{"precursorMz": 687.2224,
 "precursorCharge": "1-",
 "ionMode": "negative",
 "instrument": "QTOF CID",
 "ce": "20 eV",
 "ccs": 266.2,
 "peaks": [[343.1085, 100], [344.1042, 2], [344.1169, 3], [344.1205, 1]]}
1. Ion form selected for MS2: [2M-H]-
2. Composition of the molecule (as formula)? C16H17ClN6O
3. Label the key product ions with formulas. 343.1085 C16H16ClN6O-
